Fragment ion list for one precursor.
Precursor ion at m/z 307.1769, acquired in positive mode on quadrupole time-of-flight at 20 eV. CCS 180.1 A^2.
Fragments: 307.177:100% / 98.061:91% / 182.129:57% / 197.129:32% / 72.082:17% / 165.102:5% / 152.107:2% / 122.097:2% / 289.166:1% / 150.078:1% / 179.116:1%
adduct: [M+H]+
neutral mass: 306.1692
precursor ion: C15H23N4O3+
fragments: 197.129 C10H17N2O2+, 182.129 C9H16N3O+, 165.102 C9H13N2O+, 98.061 C5H8NO+, 72.082 C4H10N+
formula: C15H22N4O3
rdbe: 7
groups: amide; lactam
smiles: CC(C)C(NC(=O)C1CCCC(=O)N1)c1nc(C2CC2)no1
name: (2R)-N-[1-(3-cyclopropyl-1,2,4-oxadiazol-5-yl)-2-methylpropyl]-6-oxopiperidine-2-carboxamide
